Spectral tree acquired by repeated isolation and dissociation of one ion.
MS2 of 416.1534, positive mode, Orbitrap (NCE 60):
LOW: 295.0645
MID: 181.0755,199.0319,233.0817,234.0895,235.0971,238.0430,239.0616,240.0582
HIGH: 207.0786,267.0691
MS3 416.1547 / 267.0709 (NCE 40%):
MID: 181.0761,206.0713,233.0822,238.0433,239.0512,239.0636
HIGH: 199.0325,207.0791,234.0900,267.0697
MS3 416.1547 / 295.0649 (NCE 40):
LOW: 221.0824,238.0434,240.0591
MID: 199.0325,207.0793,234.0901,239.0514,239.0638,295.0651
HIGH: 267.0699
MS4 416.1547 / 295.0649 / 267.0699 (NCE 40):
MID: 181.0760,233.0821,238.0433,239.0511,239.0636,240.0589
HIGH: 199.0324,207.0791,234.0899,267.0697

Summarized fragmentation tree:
C23H22N5OS+, minus C9H11NO gives C14H11N4S+
C23H22N5OS+, minus C8H11N gives C15H11N4OS+, minus CO gives C14H11N4S+
{"adduct": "[M+H]+", "formula": "C23H21N5OS", "smiles": "Cc1ccc(NC(=O)CSc2ccc(-c3ccc(-n4cccn4)cc3)nn2)c(C)c1"}
